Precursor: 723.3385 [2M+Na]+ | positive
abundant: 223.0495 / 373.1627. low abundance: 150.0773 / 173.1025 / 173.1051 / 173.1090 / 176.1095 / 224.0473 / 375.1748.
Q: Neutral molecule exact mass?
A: 350.1743
Q: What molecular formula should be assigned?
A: C20H22N4O2
Q: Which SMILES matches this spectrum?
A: CC(C)C(NC(=O)CCc1nc2ccccc2c(=O)[nH]1)c1ccccn1
Q: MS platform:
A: Bruker timsTOF Pro 2
Q: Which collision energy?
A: 60 eV
Q: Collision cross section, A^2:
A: 252.5
